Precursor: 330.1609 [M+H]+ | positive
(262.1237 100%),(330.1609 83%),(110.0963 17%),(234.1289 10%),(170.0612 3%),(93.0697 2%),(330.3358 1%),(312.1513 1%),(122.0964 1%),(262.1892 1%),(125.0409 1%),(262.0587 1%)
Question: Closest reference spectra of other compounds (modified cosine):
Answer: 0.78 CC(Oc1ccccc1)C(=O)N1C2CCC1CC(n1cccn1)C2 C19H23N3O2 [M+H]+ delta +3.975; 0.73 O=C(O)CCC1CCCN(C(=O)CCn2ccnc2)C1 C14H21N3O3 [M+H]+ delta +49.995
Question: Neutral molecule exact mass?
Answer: 329.1540
Question: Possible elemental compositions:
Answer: C18H20FN3O2 (-1.0 ppm), C13H29ClNO4P (+4.1 ppm), C13H23N5O3S (+4.4 ppm), C15H21F2N3O3 (-4.5 ppm); 21 CHNOPSFCl formulas within 5 ppm
Question: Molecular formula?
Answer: C18H20FN3O2
Question: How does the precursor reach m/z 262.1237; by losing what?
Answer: C3H4N2
Question: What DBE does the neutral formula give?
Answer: 10
Question: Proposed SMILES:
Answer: O=C(COc1ccccc1F)N1C2CCC1CC(n1cccn1)C2
Question: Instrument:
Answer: Orbitrap ID-X
Question: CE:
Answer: NCE 20
